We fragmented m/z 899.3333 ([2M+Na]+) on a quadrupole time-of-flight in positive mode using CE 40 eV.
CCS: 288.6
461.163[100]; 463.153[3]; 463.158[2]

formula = C23H26N4O3S
